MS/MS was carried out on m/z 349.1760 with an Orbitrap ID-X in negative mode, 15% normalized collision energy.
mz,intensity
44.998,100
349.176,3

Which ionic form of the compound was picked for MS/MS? [M+HCOO]-
Formulas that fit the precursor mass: C10H21FN8O2 (+2.1 ppm), C17H27ClF2 (+2.8 ppm), C17H24N2O3 (-2.9 ppm); 7 CHNOPSFCl formulas within 5 ppm
Give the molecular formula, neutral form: C17H24N2O3
From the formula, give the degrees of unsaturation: 7
Canonical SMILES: c1cc(OC)ccc1CNC(=O)NC1CCC12CCOCC2
